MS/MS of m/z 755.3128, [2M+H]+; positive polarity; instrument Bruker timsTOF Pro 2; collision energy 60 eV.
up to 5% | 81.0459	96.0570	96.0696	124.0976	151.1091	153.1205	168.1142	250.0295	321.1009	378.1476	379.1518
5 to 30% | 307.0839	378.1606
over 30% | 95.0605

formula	C17H23N5O3S
fragments	95.0605 C5H7N2+
smiles	C1CC1N(Cc1nccn1C)S(=O)(=O)c1c[nH]c(C(=O)N2CCCC2)c1
